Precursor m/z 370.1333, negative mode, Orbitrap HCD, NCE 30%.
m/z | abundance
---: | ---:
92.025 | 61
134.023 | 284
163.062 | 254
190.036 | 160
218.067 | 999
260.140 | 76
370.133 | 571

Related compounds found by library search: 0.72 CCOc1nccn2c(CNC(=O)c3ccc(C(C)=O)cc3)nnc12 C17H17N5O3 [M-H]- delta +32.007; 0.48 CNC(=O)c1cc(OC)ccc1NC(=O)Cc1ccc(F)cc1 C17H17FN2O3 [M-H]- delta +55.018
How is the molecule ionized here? [M-H]-
Neutral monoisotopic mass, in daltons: 371.1416
Which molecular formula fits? C18H21N5O2S
What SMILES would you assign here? CCOc1nccn2c(CNC(=O)C3(c4cccs4)CCCC3)nnc12
